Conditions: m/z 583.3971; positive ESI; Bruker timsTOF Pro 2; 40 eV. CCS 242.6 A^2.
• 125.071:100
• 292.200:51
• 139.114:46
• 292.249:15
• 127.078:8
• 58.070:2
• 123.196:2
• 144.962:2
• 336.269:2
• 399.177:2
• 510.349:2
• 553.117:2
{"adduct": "[2M+H]+", "formula": "C16H25N3O2", "precursor_ion": "C32H51N6O4+", "smiles": "NCC(C(=O)NCc1cncc(O)c1)C1CCCCCC1"}
